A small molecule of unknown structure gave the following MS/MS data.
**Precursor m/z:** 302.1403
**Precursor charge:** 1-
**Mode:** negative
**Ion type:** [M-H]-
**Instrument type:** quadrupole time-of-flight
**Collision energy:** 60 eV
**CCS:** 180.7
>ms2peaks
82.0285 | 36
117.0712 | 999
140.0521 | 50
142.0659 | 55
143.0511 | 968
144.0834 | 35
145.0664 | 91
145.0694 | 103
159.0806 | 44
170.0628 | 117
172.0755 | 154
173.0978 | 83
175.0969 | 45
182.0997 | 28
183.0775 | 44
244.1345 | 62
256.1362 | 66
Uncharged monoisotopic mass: 303.1471
What's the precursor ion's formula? C17H20NO4-
Formula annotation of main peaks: 256.1362 C16H18NO2-, 244.1345 C15H18NO2-, 170.0628 C11H8NO-, 145.0664 C10H9O-, 143.0511 C10H7O-, 142.0659 C10H8N-, 140.0521 C10H6N-, 117.0712 C9H9-
What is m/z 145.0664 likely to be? C10H9O-
Name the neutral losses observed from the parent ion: CH2O2 (formic acid (or H2O + CO)) to 256.1362
Elemental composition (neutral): C17H21NO4
From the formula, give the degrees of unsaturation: 8
Predicted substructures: carboxylic acid; amide; benzene ring
Connectivity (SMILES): O=C(O)CN(C(=O)c1ccc2c(c1)CCC2)C1CCOCC1
